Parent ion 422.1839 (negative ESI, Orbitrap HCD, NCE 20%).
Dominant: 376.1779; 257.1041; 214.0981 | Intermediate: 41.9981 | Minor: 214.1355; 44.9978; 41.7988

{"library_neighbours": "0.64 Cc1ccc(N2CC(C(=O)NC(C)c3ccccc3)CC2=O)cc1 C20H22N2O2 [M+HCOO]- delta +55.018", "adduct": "[M+HCOO]-", "neutral_mass": "377.1852", "formula": "C21H23N5O2", "fragments": "376.1779 C21H22N5O2-, 257.1041 C13H13N4O2-, 214.0981 C12H12N3O-, 41.9981 CNO-", "neutral_losses": "CH2O2 (formic acid from the adduct) to 376.1779", "smiles": "Cc1cnccc1CCNC(=O)Nc1cccc(-c2n[nH]c3c2COCC3)c1"}
